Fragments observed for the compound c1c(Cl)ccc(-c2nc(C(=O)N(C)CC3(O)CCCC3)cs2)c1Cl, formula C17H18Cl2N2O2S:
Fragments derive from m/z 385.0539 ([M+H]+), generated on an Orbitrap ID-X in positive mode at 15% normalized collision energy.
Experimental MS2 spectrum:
# +++, >30%
286.9807 [C11H9Cl2N2OS+]; 367.0427 [C17H17Cl2N2OS+]
# ++, 5-30%
112.1117 [C7H14N+]
# +, <5%
81.0696 [C6H9+]; 385.0534 [C17H19Cl2N2O2S+]
